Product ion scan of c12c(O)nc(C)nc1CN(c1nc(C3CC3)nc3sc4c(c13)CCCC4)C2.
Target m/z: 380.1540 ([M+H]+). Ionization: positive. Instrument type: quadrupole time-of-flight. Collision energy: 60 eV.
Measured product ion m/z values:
large: m/z 107.0609,168.0693,187.0330,189.0490,201.0491,203.0641,228.0596,229.0801,242.0741,266.0746,294.1043
medium: m/z 202.0565,227.0603,244.0902,256.0907,295.0905
